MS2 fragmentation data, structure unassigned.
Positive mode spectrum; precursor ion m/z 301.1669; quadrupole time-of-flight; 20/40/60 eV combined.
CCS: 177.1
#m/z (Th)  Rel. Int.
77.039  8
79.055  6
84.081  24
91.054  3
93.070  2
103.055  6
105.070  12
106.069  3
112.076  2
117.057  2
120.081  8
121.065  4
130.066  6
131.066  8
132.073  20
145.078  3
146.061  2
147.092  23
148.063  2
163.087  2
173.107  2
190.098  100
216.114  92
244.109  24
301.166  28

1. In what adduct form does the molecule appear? [M+H]+
2. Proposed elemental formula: C16H20N4O2
3. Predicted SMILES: Cc1ccc(C)c(-n2cnc(=O)n2C(C)C(=O)NC2CC2)c1
4. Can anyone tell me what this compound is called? N-cyclopropyl-2-[2-(2,5-dimethylphenyl)-5-oxo-2,5-dihydro-1H-1,2,4-triazol-1-yl]propanamide
